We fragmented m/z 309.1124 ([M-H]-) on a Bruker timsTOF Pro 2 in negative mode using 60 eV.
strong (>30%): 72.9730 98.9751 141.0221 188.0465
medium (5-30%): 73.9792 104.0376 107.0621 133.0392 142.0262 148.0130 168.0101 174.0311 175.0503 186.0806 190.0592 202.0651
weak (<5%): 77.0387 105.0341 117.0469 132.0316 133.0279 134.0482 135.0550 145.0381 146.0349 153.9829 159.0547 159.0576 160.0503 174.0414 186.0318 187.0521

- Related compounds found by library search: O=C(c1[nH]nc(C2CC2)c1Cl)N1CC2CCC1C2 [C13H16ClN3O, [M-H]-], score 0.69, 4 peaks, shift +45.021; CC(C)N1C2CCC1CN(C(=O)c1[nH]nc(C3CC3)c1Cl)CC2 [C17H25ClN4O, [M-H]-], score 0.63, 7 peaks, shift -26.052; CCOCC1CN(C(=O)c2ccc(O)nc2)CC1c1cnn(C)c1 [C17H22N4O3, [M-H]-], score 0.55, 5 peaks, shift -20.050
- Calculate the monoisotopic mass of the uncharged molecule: 310.1197
- What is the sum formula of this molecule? C14H19ClN4O2
- Assign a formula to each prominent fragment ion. 188.0465 C9H6N3O2-, 141.0221 C6H6ClN2-, 98.9751 C3ClN2-
- Give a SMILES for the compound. CCN1CCCN(C(=O)c2[nH]nc(C3CC3)c2Cl)CC1=O
- Chemical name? 4-(4-chloro-3-cyclopropyl-1H-pyrazole-5-carbonyl)-1-ethyl-1,4-diazepan-2-one
